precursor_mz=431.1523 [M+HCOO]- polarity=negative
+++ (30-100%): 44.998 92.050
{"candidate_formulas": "C23H19FN4O (-0.5 ppm), C14H24F6O5 (+3.4 ppm), C16H16F2N10 (+3.5 ppm), C20H25F3O2S (+3.5 ppm), C18H28ClN2O3P (+3.9 ppm); 54 CHNOPSFCl formulas within 5 ppm", "formula": "C23H19FN4O", "smiles": "O=C(Cc1cccnc1)NCc1cn(-c2ccccc2)nc1-c1ccc(F)cc1", "instrument": "Orbitrap ID-X", "collision_energy": "NCE 60"}
